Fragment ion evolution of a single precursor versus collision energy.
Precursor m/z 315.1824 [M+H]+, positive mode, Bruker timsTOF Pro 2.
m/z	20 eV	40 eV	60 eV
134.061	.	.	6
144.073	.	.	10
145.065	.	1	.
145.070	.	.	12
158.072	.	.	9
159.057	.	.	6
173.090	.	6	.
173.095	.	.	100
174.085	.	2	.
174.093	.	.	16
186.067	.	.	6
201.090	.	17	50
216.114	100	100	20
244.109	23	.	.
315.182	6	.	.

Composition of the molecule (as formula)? C17H22N4O2. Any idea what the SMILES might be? COc1ccc(-c2cc(N(C)CC(=O)N(C)C3CC3)n[nH]2)cc1.
